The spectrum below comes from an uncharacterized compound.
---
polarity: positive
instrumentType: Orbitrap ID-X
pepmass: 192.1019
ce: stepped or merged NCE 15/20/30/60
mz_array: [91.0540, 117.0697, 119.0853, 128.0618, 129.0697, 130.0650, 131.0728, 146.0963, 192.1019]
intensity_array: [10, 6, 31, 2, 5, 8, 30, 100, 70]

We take [M+H]+, so the intact neutral weighs 192.1019 - 1.0073 = 191.0946 Da.
2 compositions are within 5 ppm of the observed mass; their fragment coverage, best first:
C11H13NO2 0.0 ppm, 100%
C6H14ClN5 +4.5 ppm, 0%
Flag: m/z 146.0963 has no C6H14ClN5-derived formula; C11H13NO2 gives C10H12N+.
Fragment-based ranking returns C11H13NO2; error = 0.0 ppm, RDBE = 6.
Fragments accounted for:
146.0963 C10H12N+, loss of formic acid (or H2O + CO) (CH2O2)
131.0728 C9H9N+, loss of C2H5O2
130.0650 C9H8N+, loss of C2H6O2
129.0697 C10H9+, loss of CH5NO2
119.0853 C9H11+, loss of C2H3NO2
117.0697 C9H9+, loss of glycine (C2H5NO2)
91.0540 C7H7+, loss of C4H7NO2; benzyl/tropylium
Pieces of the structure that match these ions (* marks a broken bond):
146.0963 *C1NCCc2c(C)cccc21
131.0728 *c1cccc2c1CCNC2*
130.0650 *c1cccc2c1CCNC2*
119.0853 *CCc1c(*)cccc1C
Structure: Cc1cccc2c1CCNC2C(=O)O (C11H13NO2).
